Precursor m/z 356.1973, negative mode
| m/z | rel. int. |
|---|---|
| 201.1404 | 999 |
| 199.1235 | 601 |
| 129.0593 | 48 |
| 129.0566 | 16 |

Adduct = [M-H]-
Neutral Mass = 357.2052
Candidate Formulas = C20H27N3O3 (-1.9 ppm), C21H25F2N3 (+8.2 ppm), C15H27N5O5 (+9.4 ppm); 40 CHNOPSFCl formulas within 10 ppm
Formula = C20H27N3O3
Smiles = O=C(O)C1CCC(C(=O)N2CCc3c(CN4CCCC4)cccc32)CN1
Instrument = Bruker timsTOF Pro 2
Collision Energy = 40 eV
Ccs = 201.3
